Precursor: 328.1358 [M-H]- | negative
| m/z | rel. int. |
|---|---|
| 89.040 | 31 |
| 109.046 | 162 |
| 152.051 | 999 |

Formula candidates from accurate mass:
C19H20FNO3 (+1.1 ppm), C11H27N3O4S2 (-3.7 ppm), C19H23NO2S (-5.7 ppm), C10H25FN5O2PS (-6.0 ppm), C13H29Cl2N3S (-8.7 ppm); 45 CHNOPSFCl formulas within 10 ppm
Composition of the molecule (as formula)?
C19H20FNO3
Elemental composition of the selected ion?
C19H19FNO3-
Formula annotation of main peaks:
152.051 C8H7FNO-, 109.046 C7H6F-, 89.040 C7H5-
Predicted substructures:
carboxylic acid; amide; benzene ring; aryl fluoride
Resolved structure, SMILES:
CCC(CNC(=O)c1cccc(F)c1C)(C(=O)O)c1ccccc1
Which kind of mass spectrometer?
Bruker timsTOF Pro 2
CE:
40 eV
Collision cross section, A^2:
252.9
